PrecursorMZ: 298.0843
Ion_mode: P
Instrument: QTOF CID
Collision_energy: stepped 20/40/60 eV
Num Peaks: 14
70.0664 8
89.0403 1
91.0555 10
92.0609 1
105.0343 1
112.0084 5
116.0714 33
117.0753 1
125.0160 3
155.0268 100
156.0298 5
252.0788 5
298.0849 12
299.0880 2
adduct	[M+H]+
neutral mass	297.0768
diagnostic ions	125.0160 = chlorobenzyl, 91.0555 = benzyl/tropylium, 70.0664 = pyrrolinium (proline/pyrrolidine immonium)
formula	C14H16ClNO4
smiles	O(C)c1ccc(CC(=O)N2CCCC2C(=O)O)c(Cl)c1
